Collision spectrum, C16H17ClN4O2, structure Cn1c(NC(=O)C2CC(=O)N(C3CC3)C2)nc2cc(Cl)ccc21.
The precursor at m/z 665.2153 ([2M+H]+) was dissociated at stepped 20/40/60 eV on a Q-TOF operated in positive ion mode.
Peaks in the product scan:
high (above 30% of base peak): 333.111 [C16H18ClN4O2+] | mid (5-30%): 236.059 [C11H11ClN3O+], 182.048 [C8H9ClN3+] | low (below 5%): 70.065 [C4H8N+], 152.074
CCS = 258.1
